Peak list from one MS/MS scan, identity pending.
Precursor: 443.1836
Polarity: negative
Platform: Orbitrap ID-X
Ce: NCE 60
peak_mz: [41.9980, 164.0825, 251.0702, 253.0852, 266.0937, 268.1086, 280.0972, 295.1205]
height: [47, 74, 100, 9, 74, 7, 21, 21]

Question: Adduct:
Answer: [M-H]-
Question: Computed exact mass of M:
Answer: 444.1910
Question: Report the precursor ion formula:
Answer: C24H23N6O3-
Question: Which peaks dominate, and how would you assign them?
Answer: 266.0937 C15H12N3O2-, 164.0825 C8H10N3O-, 41.9980 CNO-
Question: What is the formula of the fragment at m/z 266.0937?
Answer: C15H12N3O2-
Question: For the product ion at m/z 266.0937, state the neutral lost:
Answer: C9H11N3O
Question: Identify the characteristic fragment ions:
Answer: 41.9980 = cyanate
Question: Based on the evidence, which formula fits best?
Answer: C24H24N6O3
Question: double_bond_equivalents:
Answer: 16
Question: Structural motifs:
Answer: amide; methoxy; benzene ring; pyrazole; pyrimidine
Question: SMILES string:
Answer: COc1ccc(-c2cc3nc4c(c(=O)n3[nH]2)CN(C(=O)c2n[nH]c3c2CCCC3)CC4)cc1
